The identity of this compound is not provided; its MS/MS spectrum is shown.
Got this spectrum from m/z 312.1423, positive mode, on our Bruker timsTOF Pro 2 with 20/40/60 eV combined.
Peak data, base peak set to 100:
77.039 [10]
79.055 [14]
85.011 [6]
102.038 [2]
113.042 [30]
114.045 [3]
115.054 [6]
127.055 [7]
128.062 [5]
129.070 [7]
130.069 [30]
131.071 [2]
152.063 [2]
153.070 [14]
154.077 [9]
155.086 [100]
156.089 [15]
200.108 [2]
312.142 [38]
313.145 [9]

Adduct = [M+H-H2O]+
Formula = C19H23NO2S
Smiles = CC(C(=O)NCC1(O)CCSCC1)c1ccc2ccccc2c1
Name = N-[(4-hydroxythian-4-yl)methyl]-2-(naphthalen-2-yl)propanamide
